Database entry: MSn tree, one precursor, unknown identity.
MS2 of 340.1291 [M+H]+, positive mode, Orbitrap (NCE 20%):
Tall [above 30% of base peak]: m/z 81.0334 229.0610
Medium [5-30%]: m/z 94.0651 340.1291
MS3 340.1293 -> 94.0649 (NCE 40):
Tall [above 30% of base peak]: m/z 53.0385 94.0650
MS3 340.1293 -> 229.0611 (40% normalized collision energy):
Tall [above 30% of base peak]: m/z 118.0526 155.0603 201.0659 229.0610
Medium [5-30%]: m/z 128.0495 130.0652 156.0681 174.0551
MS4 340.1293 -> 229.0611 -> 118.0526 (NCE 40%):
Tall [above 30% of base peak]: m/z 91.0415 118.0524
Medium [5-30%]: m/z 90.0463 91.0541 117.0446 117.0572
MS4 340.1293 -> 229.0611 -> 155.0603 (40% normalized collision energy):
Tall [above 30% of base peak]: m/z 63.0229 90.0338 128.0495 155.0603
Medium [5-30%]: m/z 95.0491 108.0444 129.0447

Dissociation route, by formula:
C18H18N3O4+ -(C12H10N2O4)-> C6H8N+
C18H18N3O4+ -(C6H9NO)-> C12H9N2O3+ -(C2H2O3)-> C10H7N2+
Determine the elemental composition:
C18H17N3O4
Structure, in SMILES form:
Cc1c(C(=O)O)cnn1-c1ccc(C(=O)N(C)Cc2ccoc2)cc1
